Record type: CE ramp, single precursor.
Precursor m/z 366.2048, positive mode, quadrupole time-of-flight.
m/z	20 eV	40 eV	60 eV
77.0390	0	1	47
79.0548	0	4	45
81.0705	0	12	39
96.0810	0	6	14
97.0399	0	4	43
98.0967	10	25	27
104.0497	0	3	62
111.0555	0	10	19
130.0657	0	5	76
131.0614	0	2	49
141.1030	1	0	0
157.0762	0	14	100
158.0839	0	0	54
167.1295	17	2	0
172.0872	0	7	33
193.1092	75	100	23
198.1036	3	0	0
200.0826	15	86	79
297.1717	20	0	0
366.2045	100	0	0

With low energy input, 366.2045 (C19H24N7O+) is the prominent product ion; with high energy input, 157.0762 (C10H9N2+) is.
Adduct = [M+H]+
Formula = C19H23N7O
Smiles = Cc1nn(-c2ccccc2)cc1NC(=O)N1CCCC(Cn2ccnn2)C1
Name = N-(3-methyl-1-phenyl-1H-pyrazol-4-yl)-3-[(1H-1,2,3-triazol-1-yl)methyl]piperidine-1-carboxamide
